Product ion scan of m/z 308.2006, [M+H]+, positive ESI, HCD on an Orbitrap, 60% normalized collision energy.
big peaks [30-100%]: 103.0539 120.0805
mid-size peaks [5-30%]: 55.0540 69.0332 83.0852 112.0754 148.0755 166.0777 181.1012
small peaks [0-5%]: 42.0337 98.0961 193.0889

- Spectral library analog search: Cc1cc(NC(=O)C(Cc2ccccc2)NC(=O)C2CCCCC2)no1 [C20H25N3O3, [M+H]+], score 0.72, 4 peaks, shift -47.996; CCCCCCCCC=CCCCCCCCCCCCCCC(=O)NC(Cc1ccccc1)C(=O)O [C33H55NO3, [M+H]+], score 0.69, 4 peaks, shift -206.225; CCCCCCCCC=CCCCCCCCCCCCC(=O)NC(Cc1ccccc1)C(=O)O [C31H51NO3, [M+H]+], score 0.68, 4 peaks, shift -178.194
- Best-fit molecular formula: C21H25NO
- Label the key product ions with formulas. 120.0805 C8H10N+, 103.0539 C8H7+, 55.0540 C4H7+
- What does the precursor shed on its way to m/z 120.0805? C13H16O
- Suggested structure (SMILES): C(C)(C(=O)NC1CCCCC1)(c1ccccc1)c1ccccc1
